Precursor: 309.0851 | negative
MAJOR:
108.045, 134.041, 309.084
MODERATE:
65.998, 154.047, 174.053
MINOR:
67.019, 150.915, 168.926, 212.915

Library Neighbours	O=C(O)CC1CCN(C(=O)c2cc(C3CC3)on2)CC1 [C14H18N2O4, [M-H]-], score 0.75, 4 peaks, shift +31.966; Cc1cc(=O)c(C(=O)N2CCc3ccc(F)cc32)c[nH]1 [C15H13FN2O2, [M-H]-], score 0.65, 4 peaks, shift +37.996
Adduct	[M-H]-
Candidate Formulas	C13H24ClO2PS (+0.2 ppm), C14H24Cl2OS (-0.4 ppm), C15H13F3N2O2 (-1.7 ppm), C12H22O5S2 (+4.9 ppm); 31 CHNOPSFCl formulas within 5 ppm
Formula	C15H13F3N2O2
Fragments	174.053 C8H7F3N-; 154.047 C8H6F2N-; 134.041 C8H5FN-; 108.045 C6H6NO-; 65.998 C3NO-
Groups	amide, nitrile, benzene ring, trifluoromethyl
Smiles	Cc1cc(NC(=O)C(C#N)=C(O)C2CC2)ccc1C(F)(F)F
Name	Laflunimus
Instrument	Orbitrap ID-X
Collision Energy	merged NCE 20/45/60
